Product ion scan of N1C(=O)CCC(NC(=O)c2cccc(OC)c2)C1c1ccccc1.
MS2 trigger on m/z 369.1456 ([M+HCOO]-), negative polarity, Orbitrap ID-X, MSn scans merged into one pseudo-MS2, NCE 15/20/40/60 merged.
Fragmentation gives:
Abundant [30-100%]	190.0873 [C11H12NO2-] 323.1399 [C19H19N2O3-]
Less abundant [5-30%]	41.9983 [CNO-] 44.9978 92.0267 [C6H4O-] 150.0560 [C8H8NO2-] 163.0763 [C10H11O2-] 172.0767 [C11H10NO-]
